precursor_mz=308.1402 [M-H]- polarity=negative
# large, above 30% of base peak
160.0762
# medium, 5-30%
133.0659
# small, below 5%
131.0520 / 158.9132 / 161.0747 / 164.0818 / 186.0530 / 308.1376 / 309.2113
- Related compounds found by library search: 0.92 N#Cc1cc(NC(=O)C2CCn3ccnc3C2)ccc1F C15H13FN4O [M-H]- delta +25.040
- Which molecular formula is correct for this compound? C18H19N3O2
- Output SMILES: Cc1ccc(CNC(=O)NCc2oc3ccccc3c2C)cn1
- Which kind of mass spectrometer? Bruker timsTOF Pro 2
- Which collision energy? 20 eV
- Collision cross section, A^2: 180.0
